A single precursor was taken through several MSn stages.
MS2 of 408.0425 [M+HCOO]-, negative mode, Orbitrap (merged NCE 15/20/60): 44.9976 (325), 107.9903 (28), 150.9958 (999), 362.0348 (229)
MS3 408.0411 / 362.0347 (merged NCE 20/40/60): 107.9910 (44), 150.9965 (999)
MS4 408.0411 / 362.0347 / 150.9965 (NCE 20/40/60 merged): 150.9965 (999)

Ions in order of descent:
C17H15ClN3O5S-, minus CH2O2 gives C16H13ClN3O3S-, minus C10H10ClNO2 gives C6H3N2OS-
Q: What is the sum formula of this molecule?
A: C16H14ClN3O3S
Q: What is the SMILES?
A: COc1cc(Cl)ccc1C(=O)NCCn1cnc2ccsc2c1=O
